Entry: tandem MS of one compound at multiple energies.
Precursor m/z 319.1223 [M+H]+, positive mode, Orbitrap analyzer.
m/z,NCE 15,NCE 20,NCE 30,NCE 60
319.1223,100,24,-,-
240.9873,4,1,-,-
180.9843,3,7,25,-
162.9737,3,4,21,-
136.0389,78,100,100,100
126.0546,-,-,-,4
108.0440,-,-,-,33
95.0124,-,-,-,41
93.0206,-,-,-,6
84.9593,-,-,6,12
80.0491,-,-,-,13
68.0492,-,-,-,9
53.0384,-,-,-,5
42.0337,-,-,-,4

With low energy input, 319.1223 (C15H19N4O2S+) is the prominent product ion; with high energy input, 136.0389 (C7H6NO2+) is.
1. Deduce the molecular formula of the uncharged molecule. C15H18N4O2S
2. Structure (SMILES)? COc1ccc(C(=O)N2CCN(c3nc(C)cs3)CC2)cn1
